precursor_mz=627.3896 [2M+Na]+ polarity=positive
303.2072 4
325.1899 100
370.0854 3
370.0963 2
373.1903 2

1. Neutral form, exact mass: 302.1994
2. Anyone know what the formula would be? C18H26N2O2
3. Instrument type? Bruker timsTOF Pro 2
4. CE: 20/40/60 eV combined
5. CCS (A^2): 259.3
